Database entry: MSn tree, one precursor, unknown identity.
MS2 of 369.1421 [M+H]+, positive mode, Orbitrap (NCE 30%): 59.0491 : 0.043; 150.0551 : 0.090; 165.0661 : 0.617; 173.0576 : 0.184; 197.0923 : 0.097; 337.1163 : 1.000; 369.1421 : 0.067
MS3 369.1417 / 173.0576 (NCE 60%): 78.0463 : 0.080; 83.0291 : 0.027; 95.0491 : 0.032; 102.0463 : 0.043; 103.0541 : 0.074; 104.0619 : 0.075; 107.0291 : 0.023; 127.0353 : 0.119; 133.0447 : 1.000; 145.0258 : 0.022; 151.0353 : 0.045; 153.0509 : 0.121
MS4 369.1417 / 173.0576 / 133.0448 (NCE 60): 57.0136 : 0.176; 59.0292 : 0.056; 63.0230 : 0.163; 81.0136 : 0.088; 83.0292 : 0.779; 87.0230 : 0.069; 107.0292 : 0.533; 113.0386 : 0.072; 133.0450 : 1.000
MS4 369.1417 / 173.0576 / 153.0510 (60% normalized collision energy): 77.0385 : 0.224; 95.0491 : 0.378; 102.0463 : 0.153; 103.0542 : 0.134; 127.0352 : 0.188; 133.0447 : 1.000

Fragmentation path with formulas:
C18H20F3N2O3+, minus C9H12N2O3 gives C9H8F3+, minus F2H2 gives C9H6F+
C18H20F3N2O3+, minus C9H12N2O3 gives C9H8F3+, minus FH gives C9H7F2+
Provide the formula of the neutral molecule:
C18H19F3N2O3
Please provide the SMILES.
COCCn1cc(C(=O)NC(C)c2cccc(C(F)(F)F)c2)ccc1=O
